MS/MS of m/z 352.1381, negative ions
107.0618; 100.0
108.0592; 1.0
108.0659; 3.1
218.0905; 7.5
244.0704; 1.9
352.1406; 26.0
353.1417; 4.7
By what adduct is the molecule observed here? [M-H]-
Assigned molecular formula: C16H18F3N5O
Which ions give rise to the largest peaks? 218.0905 C9H11F3N3-; 107.0618 C6H7N2-
SMILES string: Cc1ccncc1NC(=O)NCC1CCc2nc(C(F)(F)F)cn2C1
Instrument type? Bruker timsTOF Pro 2
CE: 20 eV
Collision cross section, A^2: 186.0
